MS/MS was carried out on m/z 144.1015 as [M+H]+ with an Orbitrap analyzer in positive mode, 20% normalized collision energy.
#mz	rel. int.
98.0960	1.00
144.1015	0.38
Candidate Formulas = C7H13NO2 (-2.8 ppm)
Formula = C7H13NO2
Fragments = 98.0960 C6H12N+
Groups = carboxylic acid; secondary amine
Name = azepane-2-carboxylic acid
Smiles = C1(C(=O)O)CCCCCN1
